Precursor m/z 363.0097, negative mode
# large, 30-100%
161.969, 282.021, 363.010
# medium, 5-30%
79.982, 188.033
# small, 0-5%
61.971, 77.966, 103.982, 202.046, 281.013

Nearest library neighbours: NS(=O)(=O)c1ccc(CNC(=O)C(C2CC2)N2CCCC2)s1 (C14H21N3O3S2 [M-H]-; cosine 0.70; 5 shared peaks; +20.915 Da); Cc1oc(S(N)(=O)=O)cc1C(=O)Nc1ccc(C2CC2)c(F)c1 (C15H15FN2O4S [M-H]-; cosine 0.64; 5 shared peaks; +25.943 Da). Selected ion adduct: [M-H]-. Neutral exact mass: 364.0163. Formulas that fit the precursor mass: C15H15ClF2O2S2 (-0.1 ppm), C13H11F3N2O3S2 (+1.8 ppm), C10H16Cl2FN2O5P (+3.3 ppm), C18H8N2O5S (+4.4 ppm), C16H10FO7P (+5.9 ppm); 171 CHNOPSFCl formulas within 10 ppm. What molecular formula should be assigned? C13H11F3N2O3S2. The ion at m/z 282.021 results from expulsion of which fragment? H3NO2S. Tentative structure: NS(=O)(=O)c1ccc(CNC(=O)c2cccc(C(F)(F)F)c2)s1. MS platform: Bruker timsTOF Pro 2. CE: stepped 20/40/60 eV. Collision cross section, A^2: 184.6.
